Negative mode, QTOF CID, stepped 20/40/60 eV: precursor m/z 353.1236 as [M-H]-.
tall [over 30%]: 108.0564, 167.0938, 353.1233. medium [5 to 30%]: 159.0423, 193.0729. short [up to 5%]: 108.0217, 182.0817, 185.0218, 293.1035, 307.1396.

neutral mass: 354.1304
formula: C16H17F3N4O2
rdbe: 9
smiles: c1cccc(C(F)(F)F)c1CC(=O)NCC1CCC(c2ncn[nH]2)O1
